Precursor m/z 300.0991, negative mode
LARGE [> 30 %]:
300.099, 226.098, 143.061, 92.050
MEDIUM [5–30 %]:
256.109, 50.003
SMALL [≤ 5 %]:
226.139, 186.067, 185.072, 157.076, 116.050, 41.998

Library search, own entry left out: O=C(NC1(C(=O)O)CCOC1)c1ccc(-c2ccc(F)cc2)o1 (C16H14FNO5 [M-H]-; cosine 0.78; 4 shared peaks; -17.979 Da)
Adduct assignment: [M-H]-
Predicted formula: C15H15N3O4
Neutral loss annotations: CO2 (carbon dioxide) to 256.109
Annotated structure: O=C(NC1(C(=O)O)CCOC1)c1ccn(-c2ccccc2)n1
Instrument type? Orbitrap ID-X
Energy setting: merged NCE 20/30/60
